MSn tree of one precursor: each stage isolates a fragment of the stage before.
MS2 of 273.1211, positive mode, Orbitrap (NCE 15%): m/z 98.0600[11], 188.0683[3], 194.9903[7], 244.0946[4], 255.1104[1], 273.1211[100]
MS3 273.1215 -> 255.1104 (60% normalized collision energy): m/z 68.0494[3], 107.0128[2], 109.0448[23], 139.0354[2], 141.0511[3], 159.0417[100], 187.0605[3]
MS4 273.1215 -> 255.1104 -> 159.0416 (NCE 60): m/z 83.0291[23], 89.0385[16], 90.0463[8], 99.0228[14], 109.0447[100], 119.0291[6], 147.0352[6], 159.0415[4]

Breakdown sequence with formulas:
C13H16F3N2O+ -(H2O)-> C13H14F3N2+ -(C5H8N2)-> C8H6F3+
adduct: [M+H]+
formula: C13H15F3N2O
smiles: O=C(NCc1cccc(C(F)(F)F)c1)C1CCNC1
